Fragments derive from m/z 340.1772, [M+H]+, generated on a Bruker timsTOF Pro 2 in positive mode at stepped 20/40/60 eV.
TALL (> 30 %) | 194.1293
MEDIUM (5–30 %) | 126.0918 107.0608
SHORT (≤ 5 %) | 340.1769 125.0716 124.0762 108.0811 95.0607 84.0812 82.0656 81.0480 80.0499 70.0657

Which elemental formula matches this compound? C18H21N5O2
Compound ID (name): 4-[1-(3-phenyl-1,2,4-oxadiazol-5-yl)ethyl]-2-[(1H-pyrazol-1-yl)methyl]morpholine
Write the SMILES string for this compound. CC(c1nc(-c2ccccc2)no1)N1CCOC(Cn2cccn2)C1
